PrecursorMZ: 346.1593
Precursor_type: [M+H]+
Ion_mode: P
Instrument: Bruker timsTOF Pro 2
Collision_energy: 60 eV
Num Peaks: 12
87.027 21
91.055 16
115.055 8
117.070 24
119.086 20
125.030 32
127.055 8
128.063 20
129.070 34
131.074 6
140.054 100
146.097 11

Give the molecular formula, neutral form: C18H23N3O2S. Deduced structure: CCc1cnc(C(C)NC(=O)N2CCc3ccccc3C2CO)s1.
